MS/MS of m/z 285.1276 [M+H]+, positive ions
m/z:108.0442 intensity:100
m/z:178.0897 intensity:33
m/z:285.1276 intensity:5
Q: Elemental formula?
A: C13H20N2O3S
Q: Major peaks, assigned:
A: 178.0897 C7H16NO2S+, 108.0442 C6H6NO+
Q: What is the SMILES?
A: Cc1[nH]ccc1C(=O)N1CCCC(S(C)(=O)=O)CC1
Q: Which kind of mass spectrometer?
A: Orbitrap ID-X
Q: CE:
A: 20% (normalized)
